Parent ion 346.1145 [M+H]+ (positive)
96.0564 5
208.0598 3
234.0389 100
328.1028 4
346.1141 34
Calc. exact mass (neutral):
345.1060
Deduce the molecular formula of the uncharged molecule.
C16H16FN5OS
Major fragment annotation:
328.1028 C16H15FN5S+; 234.0389 C12H9FNOS+; 208.0598 C11H11FNS+
SMILES:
Cc1nc(Cc2ccc(F)cc2)sc1C(=O)NCc1ncn(C)n1
Molecule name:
2-[(4-fluorophenyl)methyl]-4-methyl-N-[(1-methyl-1H-1,2,4-triazol-3-yl)methyl]-1,3-thiazole-5-carboxamide
Which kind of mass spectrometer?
Bruker timsTOF Pro 2
CE:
20 eV
Collision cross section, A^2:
188.9
